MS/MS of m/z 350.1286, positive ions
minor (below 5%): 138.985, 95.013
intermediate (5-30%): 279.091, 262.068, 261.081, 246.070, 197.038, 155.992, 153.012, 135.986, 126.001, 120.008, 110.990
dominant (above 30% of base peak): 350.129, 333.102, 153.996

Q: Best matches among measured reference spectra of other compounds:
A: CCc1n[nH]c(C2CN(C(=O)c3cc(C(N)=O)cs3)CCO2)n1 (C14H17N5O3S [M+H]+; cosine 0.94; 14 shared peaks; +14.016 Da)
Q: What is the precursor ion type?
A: [M+H]+
Q: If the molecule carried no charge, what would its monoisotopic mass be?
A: 349.1209
Q: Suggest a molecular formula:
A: C15H19N5O3S
Q: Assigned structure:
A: CCCc1n[nH]c(C2CN(C(=O)c3cc(C(N)=O)cs3)CCO2)n1
Q: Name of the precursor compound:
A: 5-[2-(3-propyl-1H-1,2,4-triazol-5-yl)morpholine-4-carbonyl]thiophene-3-carboxamide
Q: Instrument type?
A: Bruker timsTOF Pro 2
Q: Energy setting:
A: stepped 20/40/60 eV
Q: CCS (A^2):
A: 182.0
